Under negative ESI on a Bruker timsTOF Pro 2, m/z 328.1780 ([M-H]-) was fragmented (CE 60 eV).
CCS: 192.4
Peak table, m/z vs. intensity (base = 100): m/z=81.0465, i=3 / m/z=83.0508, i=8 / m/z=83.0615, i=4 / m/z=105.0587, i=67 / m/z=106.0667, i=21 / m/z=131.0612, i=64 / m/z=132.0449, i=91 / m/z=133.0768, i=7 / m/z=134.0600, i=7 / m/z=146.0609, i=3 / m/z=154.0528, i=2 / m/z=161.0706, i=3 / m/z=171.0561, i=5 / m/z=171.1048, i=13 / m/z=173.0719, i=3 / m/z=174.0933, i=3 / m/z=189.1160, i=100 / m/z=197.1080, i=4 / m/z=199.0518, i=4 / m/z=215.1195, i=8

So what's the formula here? C17H23N5O2. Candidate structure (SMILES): Cc1cc(C(=O)NCc2cnnn2C)ccc1NC(=O)CC(C)C.
